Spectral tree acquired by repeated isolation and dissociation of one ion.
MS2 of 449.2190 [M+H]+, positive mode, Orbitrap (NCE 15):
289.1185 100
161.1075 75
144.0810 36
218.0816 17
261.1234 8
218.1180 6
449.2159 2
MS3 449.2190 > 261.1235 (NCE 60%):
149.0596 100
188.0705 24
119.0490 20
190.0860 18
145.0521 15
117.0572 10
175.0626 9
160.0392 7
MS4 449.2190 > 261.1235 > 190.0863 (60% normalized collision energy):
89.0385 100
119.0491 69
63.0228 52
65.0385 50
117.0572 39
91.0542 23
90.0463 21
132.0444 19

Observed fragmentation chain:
C25H29N4O4+ -(C11H12N2O)-> C14H17N2O3+ -(C3H5NO)-> C11H12NO2+
FORMULA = C25H28N4O4
SMILES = COc1ccc(OC)c2c1cc(C(=O)NC(C)C(=O)NCCc1c[nH]c3ccccc13)n2C
